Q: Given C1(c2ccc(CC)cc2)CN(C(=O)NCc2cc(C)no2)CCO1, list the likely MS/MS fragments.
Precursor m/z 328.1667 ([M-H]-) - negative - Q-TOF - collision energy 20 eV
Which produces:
s, above 30% of base peak	160.1128 [C11H14N-] 190.1241 [C12H16NO-]
m, 5-30%	96.0092 [C4H2NO2-] 133.0656 [C9H9O-] 137.0355 [C6H5N2O2-] 147.0810 [C10H11O-] 328.1667 [C18H22N3O3-]
w, below 5%	180.0759 [C8H10N3O2-]
